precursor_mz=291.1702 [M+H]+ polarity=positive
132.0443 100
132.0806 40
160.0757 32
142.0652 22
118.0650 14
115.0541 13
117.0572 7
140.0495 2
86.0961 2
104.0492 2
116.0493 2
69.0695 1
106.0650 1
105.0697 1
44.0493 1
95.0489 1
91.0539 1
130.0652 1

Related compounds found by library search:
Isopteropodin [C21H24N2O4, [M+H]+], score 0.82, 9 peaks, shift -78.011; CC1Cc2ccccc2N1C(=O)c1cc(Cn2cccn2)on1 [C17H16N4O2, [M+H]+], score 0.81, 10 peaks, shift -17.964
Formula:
C16H22N2O3
Fragment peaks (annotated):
160.0757 C10H10NO+; 142.0652 C10H8N+; 132.0806 C9H10N+; 132.0443 C8H6NO+; 118.0650 C8H8N+
Determine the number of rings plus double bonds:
7
Which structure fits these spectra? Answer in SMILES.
CCC(C)C(NC(=O)N1CCCc2ccccc21)C(=O)O
Instrument:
Orbitrap ID-X
Collision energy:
NCE 60%
